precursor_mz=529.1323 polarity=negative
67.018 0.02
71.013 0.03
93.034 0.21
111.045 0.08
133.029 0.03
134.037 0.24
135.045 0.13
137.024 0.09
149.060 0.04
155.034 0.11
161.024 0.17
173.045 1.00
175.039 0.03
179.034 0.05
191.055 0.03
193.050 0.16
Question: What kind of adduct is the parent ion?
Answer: [M-H]-
Question: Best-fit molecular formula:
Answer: C26H26O12
Question: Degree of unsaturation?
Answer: 14
Question: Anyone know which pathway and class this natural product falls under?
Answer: Shikimates and Phenylpropanoids; Phenylpropanoids (C6-C3)
Question: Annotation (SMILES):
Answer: COc1cc(C=CC(=O)OC2CC(O)(C(=O)O)CC(O)C2OC(=O)C=Cc2ccc(O)c(O)c2)ccc1O
Question: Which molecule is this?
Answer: 4-Caffeoyl-5-feruloylquinic acid
Question: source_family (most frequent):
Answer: Rubiaceae
Question: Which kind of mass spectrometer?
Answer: Orbitrap ID-X
Question: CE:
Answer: NCE 60
